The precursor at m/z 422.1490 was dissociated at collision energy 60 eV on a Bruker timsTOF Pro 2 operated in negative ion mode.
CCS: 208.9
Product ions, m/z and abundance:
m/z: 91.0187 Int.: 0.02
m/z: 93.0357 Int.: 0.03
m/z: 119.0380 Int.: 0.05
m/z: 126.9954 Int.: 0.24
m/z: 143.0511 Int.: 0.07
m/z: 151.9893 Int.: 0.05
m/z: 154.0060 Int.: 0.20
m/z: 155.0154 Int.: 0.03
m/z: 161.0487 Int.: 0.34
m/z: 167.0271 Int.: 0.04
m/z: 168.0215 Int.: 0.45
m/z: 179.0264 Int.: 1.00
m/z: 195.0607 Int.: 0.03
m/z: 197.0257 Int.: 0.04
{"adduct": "[M+HCOO]-", "formula": "C19H24ClN3O3", "smiles": "CCCc1noc(CCCC(=O)NC2CCCOc3cc(Cl)ccc32)n1"}
